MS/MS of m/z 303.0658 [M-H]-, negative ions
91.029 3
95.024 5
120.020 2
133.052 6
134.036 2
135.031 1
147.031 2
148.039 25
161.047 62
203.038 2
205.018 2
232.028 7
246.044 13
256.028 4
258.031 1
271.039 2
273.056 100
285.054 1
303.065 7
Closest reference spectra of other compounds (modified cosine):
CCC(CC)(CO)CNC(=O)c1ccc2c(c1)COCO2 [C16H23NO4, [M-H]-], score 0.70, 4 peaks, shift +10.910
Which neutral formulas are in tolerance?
C14H13ClN4O2 (+1.2 ppm), C10H19F2O4PS (+6.9 ppm), C9H10F6N4O (-9.2 ppm); 69 CHNOPSFCl formulas within 10 ppm
Formula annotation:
C14H13ClN4O2
Losses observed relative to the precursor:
CH2O (formaldehyde) to 273.056
Total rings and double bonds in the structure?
10
Name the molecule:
2-(3-chlorophenyl)-2-({3-methyl-[1,2]oxazolo[5,4-d]pyrimidin-4-yl}amino)ethan-1-ol
Structural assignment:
Cc1noc2ncnc(NC(CO)c3cccc(Cl)c3)c12
Instrument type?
Bruker timsTOF Pro 2
Which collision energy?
stepped 20/40/60 eV
CCS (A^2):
168.1
